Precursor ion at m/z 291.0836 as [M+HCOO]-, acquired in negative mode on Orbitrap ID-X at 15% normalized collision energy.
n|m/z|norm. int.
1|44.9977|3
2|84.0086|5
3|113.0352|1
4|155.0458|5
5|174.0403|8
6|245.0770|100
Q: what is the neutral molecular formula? C9H14N2O6. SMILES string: O=C1CCN(C2OC(CO)C(O)C2O)C(=O)N1. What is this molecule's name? 5,6-Dihydrouridine.
